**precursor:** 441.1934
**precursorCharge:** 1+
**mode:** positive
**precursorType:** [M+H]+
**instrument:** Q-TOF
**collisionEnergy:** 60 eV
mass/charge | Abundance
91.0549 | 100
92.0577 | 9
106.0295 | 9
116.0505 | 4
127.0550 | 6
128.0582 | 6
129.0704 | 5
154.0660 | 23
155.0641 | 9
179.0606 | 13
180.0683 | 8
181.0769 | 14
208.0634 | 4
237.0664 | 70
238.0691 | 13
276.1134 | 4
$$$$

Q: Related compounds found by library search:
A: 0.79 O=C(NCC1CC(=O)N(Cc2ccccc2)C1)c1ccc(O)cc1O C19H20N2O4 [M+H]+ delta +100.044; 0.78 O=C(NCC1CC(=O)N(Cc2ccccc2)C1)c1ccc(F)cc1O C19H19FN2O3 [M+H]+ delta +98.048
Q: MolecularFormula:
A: C26H24N4O3
Q: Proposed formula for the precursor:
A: C26H25N4O3+
Q: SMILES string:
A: O=C(NCC1CC(=O)N(Cc2ccccc2)C1)c1cc(-c2ccco2)nn1-c1ccccc1
Q: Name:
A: N-[(1-benzyl-5-oxopyrrolidin-3-yl)methyl]-3-(furan-2-yl)-1-phenyl-1H-pyrazole-5-carboxamide
